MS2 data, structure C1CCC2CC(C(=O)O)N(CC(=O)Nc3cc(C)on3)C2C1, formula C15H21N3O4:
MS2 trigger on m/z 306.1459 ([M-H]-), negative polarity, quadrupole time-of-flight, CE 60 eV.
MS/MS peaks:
97.0399 (100), 82.0171 (81), 82.0292 (29), 96.0315 (12), 168.1046 (5), 79.0296 (4)
Collision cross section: 185.7
